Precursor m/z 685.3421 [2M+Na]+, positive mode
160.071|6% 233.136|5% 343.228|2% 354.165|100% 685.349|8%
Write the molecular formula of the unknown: C15H21N7O2. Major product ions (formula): 354.165 C15H21N7NaO2+. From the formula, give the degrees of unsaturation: 9. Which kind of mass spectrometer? Bruker timsTOF Pro 2. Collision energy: 20/40/60 eV combined. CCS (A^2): 253.7.
